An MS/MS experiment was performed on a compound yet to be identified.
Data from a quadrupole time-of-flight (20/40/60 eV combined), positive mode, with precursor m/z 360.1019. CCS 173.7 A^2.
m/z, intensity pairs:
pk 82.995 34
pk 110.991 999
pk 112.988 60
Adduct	[M+H]+
Formula	C17H17N3O4S
Groups	amide; methoxy; benzene ring; thiophene
Smiles	COc1ccc(CCNC(=O)Cn2nc(-c3cccs3)oc2=O)cc1
